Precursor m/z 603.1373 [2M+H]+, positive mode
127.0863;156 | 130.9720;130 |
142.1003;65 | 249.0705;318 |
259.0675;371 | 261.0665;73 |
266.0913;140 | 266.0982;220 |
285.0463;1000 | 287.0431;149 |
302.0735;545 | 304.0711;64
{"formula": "C12H16ClN3O2S", "groups": "amide; urea; thiophene; aryl chloride", "smiles": "C1CN(C(N)=O)CCN(C(=O)Cc2ccc(Cl)s2)C1", "instrument": "Bruker timsTOF Pro 2", "collision_energy": "40 eV", "ccs": "215.6"}
